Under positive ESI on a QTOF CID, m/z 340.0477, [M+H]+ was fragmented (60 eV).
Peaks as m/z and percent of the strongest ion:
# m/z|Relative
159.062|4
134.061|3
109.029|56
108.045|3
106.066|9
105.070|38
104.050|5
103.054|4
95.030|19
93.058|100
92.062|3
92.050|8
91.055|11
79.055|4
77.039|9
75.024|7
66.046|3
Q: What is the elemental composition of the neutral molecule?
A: C15H14FNO3S2
Q: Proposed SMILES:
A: CSCC(=O)Nc1ccc(S(=O)(=O)c2ccc(F)cc2)cc1
Q: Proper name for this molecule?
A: N-[4-(4-fluorobenzenesulfonyl)phenyl]-2-(methylsulfanyl)acetamide
